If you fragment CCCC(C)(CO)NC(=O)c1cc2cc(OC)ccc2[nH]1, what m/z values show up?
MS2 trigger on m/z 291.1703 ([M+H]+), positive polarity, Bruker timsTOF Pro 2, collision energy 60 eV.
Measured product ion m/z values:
large: 119.0496, 146.0606, 133.0528 | medium: 117.0577, 105.0578, 116.0500, 104.0498, 91.0549, 89.0392, 174.0560, 131.0371, 148.0764 | small: 103.0424, 121.0653, 132.0446
Ion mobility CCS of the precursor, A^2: 174.2
